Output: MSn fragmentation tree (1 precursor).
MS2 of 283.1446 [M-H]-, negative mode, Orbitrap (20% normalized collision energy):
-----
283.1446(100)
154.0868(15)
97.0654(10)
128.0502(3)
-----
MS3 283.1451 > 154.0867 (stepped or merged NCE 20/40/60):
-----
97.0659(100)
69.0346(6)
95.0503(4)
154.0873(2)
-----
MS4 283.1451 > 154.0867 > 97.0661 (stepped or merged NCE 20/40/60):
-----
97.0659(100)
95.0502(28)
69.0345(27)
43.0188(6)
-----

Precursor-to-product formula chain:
C17H19N2O2- -(C9H7N)-> C8H12NO2- -(C2H3NO)-> C6H9O-
formula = C17H20N2O2
smiles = C1CCC(CO)(CNC(=O)c2ccnc3ccccc23)C1
